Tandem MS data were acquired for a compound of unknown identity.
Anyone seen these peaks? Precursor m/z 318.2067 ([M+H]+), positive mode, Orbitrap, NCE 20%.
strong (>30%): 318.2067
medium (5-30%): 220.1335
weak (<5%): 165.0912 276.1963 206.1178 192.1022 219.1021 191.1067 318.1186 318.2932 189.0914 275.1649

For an [M+H]+ ion, the uncharged species has mass 318.2067 - 1.0073 = 317.1994 Da.
Even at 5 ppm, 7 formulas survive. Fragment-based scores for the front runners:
C19H27NO3 +1.0 ppm, 100%
C14H28ClN5O +3.7 ppm, 78%
C13H28N5O2P +4.3 ppm, 30%
Fragment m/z 219.1021 (C13H15O3+) is derivable from C19H27NO3 only; C14H28ClN5O lacks the atoms for it.
Consensus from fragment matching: C19H27NO3 (+1.0 ppm error, RDBE 7).
Observed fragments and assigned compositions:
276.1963 C17H26NO2+, loss of C2H2O
220.1335 C13H18NO2+, loss of C6H10O
165.0912 C10H13O2+, loss of C9H15NO
Explained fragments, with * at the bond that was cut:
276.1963 *C(CC(C)C)CN1CCc2cc(OC)c(OC)cc2C1*
220.1335 *CC1c2cc(OC)c(OC)cc2CCN1C*
165.0912 *CCc1cc(OC)c(OC)cc1*
Class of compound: Organoheterocyclic compounds / Tetrahydroisoquinolines
The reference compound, C1C(=O)C(CC(C)C)CN2CCc3cc(OC)c(OC)cc3C12, has the formula C19H27NO3.
